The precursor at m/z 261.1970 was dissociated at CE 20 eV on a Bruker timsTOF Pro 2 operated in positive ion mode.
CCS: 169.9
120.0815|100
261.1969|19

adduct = [M+H]+
neutral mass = 260.1889
formula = C16H24N2O
fragments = 120.0815 C8H10N+
rdbe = 6
name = N-cycloheptyl-2-[methyl(phenyl)amino]acetamide
smiles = CN(CC(=O)NC1CCCCCC1)c1ccccc1
